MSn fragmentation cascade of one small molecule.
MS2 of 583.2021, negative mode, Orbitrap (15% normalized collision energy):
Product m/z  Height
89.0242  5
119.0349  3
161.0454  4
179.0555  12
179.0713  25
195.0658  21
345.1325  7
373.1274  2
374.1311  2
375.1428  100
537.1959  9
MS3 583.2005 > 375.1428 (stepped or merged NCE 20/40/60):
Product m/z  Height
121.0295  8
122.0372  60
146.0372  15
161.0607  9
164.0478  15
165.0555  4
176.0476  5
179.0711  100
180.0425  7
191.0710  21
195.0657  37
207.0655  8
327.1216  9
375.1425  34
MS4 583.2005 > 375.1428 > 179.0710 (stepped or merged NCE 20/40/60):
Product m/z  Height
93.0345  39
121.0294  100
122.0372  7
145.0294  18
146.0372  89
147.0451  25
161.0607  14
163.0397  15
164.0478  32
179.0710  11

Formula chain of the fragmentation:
C27H35O14- -(C7H12O7)-> C20H23O7- -(C10H12O4)-> C10H11O3-
adduct	[M+HCOO]-
formula	C26H34O12
smiles	COc1cc(CC2(O)COC(c3ccc(OC4OC(CO)C(O)C(O)C4O)c(OC)c3)C2CO)ccc1O
name	Olivil 4'-O-beta-D-glucopyranoside
